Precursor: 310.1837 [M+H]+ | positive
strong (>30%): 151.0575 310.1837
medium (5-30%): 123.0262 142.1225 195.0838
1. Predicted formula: C17H27NO2S
2. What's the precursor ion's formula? C17H28NO2S+
3. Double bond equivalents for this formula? 5
4. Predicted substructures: tertiary amine; thioether; benzene ring; morpholine
5. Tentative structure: Cc1ccc(SCCOCCN2CC(C)OC(C)C2)cc1
6. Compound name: 2-(2,6-dimethyl-4-morpholinyl)ethyl 2-[(4-methylphenyl)sulfanyl]ethyl ether
7. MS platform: Orbitrap ID-X
8. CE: NCE 20
